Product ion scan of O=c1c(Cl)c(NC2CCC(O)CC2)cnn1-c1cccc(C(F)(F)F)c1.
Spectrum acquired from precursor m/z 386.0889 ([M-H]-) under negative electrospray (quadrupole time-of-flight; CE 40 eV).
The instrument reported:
strong (>30%): 172.053 218.000 224.021 386.090
medium (5-30%): 72.973 245.010 252.039 288.016
Collision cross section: 189.3
